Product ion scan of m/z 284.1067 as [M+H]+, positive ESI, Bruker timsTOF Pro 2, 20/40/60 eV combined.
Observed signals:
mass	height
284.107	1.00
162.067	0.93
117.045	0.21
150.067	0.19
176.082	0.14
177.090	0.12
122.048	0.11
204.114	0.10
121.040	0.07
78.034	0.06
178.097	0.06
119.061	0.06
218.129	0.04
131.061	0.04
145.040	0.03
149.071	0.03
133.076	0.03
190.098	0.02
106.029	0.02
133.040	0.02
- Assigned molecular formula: C12H17N3O3S
- What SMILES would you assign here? O=S1(=O)C(C)CN(c2ccc(C(N)=O)cn2)CC1C
